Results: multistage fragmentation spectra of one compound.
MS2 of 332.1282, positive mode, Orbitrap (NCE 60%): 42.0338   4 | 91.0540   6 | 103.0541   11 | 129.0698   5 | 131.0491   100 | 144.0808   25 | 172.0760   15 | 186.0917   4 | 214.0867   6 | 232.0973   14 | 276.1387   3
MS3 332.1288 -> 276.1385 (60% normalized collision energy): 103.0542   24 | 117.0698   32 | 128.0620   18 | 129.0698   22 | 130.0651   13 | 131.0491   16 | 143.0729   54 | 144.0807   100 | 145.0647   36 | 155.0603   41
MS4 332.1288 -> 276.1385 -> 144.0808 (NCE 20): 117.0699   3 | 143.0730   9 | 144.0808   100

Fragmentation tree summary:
C21H18NO3+ -(C2O2)-> C19H18NO+ -(C9H8O)-> C10H10N+
ADDUCT	[M+H]+
FORMULA	C21H17NO3
SMILES	O=C1CC(c2ccccc2)Cc2[nH]c(=O)c(-c3ccccc3)c(O)c21
